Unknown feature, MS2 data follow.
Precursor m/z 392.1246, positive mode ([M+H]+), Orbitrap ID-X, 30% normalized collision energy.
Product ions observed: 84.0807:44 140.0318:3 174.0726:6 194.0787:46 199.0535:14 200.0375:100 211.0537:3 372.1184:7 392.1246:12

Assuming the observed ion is [M+H]+, M is 392.1246 - 1.0073 = 391.1173 Da.
68 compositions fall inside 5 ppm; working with C16H20F3N3O3S (-1.1 ppm; RDBE 7).
Explaining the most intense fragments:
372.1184 C16H20F2N3O3S+, loss of hydrogen fluoride (FH)
199.0535 C8H11N2O2S+, loss of C8H10F3NO
194.0787 C8H11F3NO+, loss of C8H10N2O2S
174.0726 C8H10F2NO+, loss of C8H11FN2O2S
84.0807 C5H10N+, loss of C11H11F3N2O3S; tetrahydropyridinium (piperidine type)
Observed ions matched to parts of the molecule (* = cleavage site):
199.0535 *NC(=O)c1csc(C2CCCO2)n1
194.0787 *C1CCN(C(=O)CC(F)(F)F)CC1
84.0807 *C1CCN(*)CC1
With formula C16H20F3N3O3S, the structure that explains the spectrum is O=C(NC1CCN(C(=O)CC(F)(F)F)CC1)c1csc(C2CCCO2)n1.
